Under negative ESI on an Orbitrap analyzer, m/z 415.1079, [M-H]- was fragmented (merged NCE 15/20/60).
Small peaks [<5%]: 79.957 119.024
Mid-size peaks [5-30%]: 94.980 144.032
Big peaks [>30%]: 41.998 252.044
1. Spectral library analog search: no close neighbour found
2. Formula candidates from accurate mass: C23H20F3O2P (-0.3 ppm), C19H20N4O5S (-0.6 ppm), C13H18F5N6O2P (+0.7 ppm), C12H17FN10O4S (+3.1 ppm), C10H20F4N4O9 (-3.5 ppm); 112 CHNOPSFCl formulas within 5 ppm
3. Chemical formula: C19H20N4O5S
4. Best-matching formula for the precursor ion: C19H19N4O5S-
5. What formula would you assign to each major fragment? 252.044 C10H10N3O3S-; 41.998 CNO-
6. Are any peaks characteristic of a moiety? 41.998 = cyanate
7. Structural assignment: COc1ccccc1CNC(=O)c1nnc(-c2ccc(S(=O)(=O)N(C)C)cc2)o1
8. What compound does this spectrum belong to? 5-[4-(DIMETHYLSULFAMOYL)PHENYL]-N-[(2-METHOXYPHENYL)METHYL]-1,3,4-OXADIAZOLE-2-CARBOXAMIDE
